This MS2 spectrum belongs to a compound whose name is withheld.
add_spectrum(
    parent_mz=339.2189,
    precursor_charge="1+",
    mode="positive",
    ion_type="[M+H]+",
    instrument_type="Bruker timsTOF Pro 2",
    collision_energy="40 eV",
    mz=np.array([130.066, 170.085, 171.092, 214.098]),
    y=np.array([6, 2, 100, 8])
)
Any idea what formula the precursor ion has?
C20H27N4O+
Give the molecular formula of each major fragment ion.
214.098 C12H12N3O+, 171.092 C11H11N2+
Neutral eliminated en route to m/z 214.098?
C8H15N
Best-fit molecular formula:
C20H26N4O
Which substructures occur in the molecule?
urea; benzene ring; imidazole
Structure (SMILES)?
c1(C(NC(=O)N(C2CC2)C(C)C2CC2)c2ccccc2)nccn1C
